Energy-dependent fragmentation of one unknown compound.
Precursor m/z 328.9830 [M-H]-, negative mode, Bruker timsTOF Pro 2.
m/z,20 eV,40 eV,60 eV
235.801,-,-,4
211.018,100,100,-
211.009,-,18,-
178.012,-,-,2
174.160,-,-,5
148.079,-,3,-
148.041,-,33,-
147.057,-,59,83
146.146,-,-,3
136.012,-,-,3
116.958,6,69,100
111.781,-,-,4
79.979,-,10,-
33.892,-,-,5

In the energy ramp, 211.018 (C8H7N2O3S-) starts as the base peak and 116.958 (C4H2ClS-) ends as it.
Write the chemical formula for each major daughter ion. 211.018 C8H7N2O3S-; 116.958 C4H2ClS-. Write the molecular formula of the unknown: C12H11ClN2O3S2. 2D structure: Cc1ccc(NC(=O)c2sccc2Cl)cc1S(N)(=O)=O.
